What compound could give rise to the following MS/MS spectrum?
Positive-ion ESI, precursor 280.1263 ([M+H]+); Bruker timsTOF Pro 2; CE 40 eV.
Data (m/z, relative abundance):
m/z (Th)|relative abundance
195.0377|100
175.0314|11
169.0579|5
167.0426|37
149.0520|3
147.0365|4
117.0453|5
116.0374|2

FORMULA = C14H15F2N3O
GROUPS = amide, benzene ring, imidazole
SMILES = CCC1CCN1C(=O)c1ccc2[nH]c(C(F)F)nc2c1
